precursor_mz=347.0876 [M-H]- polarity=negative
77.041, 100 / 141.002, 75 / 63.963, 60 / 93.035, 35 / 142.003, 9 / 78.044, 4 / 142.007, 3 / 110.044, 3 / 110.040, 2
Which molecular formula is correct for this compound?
C17H17FN2O3S
rdbe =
10
In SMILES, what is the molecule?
C=CCN(CC(=O)Nc1cccc(F)c1)S(=O)(=O)c1ccccc1
Instrument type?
Bruker timsTOF Pro 2
Which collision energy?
60 eV
CCS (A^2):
174.7
